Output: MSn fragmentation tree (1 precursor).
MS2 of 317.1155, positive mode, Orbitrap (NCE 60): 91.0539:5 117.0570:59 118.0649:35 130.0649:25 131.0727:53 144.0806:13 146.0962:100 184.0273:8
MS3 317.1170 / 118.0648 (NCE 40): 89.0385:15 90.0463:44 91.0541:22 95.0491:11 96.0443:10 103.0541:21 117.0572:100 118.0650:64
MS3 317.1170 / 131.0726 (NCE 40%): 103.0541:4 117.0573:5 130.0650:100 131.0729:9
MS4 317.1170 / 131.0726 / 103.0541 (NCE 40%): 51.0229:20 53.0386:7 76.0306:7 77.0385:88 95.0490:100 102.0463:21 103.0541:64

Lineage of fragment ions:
C16H18ClN4O+, minus C8H10ClN3O gives C8H8N+
C16H18ClN4O+, minus C7H9ClN3O gives C9H9N+, minus CH2N gives C8H7+
Adduct: [M+H]+
Formula: C16H17ClN4O
Smiles: NC(=O)c1cnc(N2CCC(c3ccccn3)CC2)c(Cl)c1
